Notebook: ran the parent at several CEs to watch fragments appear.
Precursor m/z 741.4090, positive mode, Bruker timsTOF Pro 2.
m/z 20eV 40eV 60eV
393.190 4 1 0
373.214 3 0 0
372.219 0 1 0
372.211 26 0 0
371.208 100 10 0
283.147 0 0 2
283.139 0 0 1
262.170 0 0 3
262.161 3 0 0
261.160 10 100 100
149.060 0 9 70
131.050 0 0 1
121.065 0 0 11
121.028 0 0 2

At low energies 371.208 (C20H27N4O3+) dominates the spectrum; 261.160 (C15H21N2O2+) does so at high energies.
Which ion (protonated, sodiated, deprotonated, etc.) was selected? [2M+H]+. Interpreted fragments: 371.208 C20H27N4O3+; 261.160 C15H21N2O2+; 149.060 C9H9O2+; 121.065 C8H9O+. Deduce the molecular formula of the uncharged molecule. C20H26N4O3. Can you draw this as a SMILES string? CCOc1ccccc1C(=O)N1CCN(C(C)c2nc(C3CC3)no2)CC1. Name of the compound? 1-[1-(3-cyclopropyl-1,2,4-oxadiazol-5-yl)ethyl]-4-(2-ethoxybenzoyl)piperazine.
